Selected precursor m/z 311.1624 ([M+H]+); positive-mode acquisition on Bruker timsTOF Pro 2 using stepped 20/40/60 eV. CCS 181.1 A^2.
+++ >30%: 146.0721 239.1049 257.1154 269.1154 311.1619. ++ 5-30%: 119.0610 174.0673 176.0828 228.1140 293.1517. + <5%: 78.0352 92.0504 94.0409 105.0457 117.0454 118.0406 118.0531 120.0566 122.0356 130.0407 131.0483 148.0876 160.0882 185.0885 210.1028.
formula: C16H18N6O
smiles: c1c(C)nc2c(cnn2C)c1C(=O)Nc1ccnn1CC1CC1
name: N-[1-(cyclopropylmethyl)-1H-pyrazol-5-yl]-1,6-dimethyl-1H-pyrazolo[3,4-b]pyridine-4-carboxamide
